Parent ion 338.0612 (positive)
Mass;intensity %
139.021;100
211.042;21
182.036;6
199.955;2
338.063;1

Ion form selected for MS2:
[M+H]+
Formula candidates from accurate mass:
C16H16ClNO3S (-0.1 ppm), C12H6F3N7O2 (+1.2 ppm), C13H14ClF2NO5 (+3.2 ppm), C11H11ClF3N5O2 (-4.2 ppm); 46 CHNOPSFCl formulas within 5 ppm
What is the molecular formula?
C16H16ClNO3S
What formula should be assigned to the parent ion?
C16H17ClNO3S+
Assign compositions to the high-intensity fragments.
211.042 C10H11O3S+, 182.036 C9H9ClNO+, 139.021 C7H7OS+
Count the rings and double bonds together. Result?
9
Functional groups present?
amide; sulfone; benzene ring; aryl chloride
2D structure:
Cc1ccc(S(=O)(=O)CCC(=O)Nc2ccc(Cl)cc2)cc1
Which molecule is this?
N-(4-chlorophenyl)-3-[(4-methylphenyl)sulfonyl]propanamide
Which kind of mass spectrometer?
Orbitrap ID-X
Energy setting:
NCE 20
